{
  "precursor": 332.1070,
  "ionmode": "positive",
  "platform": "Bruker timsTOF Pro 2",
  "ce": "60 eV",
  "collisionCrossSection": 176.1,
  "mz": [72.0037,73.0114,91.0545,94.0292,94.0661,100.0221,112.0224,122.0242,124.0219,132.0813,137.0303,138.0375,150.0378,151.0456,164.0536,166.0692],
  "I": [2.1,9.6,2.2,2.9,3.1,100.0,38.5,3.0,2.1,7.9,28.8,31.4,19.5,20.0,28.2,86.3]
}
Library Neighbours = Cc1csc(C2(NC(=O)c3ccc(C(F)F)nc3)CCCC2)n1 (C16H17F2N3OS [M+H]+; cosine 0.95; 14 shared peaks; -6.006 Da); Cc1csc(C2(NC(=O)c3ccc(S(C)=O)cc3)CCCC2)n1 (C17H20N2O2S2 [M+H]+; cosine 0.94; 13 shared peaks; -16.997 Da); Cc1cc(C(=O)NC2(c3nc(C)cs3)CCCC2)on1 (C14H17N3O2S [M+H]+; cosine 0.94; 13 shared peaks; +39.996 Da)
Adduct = [M+H]+
Formula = C16H17N3O3S
Fragments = 166.0692 C9H12NS+; 164.0536 C9H10NS+; 151.0456 C8H9NS+; 150.0378 C8H8NS+; 138.0375 C7H8NS+; 137.0303 C7H7NS+; 112.0224 C5H6NS+; 100.0221 C4H6NS+
Smiles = Cc1csc(C2(NC(=O)c3cccc(C(=O)O)n3)CCCC2)n1
